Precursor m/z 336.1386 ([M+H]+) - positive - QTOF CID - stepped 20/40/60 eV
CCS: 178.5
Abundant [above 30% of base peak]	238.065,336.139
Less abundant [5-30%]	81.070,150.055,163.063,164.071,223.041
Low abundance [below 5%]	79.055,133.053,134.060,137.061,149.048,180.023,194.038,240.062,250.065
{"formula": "C16H21N3O3S", "smiles": "COc1ccc(-c2nnc(SCC3CCCCO3)[nH]2)c(OC)c1"}
